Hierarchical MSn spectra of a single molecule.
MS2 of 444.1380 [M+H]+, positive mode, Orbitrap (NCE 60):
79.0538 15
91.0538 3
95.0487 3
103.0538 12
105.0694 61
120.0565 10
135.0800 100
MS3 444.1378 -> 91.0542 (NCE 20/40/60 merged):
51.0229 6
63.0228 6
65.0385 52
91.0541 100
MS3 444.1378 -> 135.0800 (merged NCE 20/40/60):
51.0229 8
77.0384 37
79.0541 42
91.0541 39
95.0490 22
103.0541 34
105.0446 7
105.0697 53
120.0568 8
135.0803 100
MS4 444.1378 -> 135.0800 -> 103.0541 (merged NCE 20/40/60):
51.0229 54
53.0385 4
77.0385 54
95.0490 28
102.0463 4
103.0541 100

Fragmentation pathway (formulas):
C25H22N3O3S+ -(C18H15N3O3S)-> C7H7+
C25H22N3O3S+ -(C16H11N3O2S)-> C9H11O+ -(CH4O)-> C8H7+
- Molecular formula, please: C25H21N3O3S
- What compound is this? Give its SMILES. COc1ccc(CCn2c(-c3cccs3)nc3c(c(=O)c4ccccc4n3C)c2=O)cc1
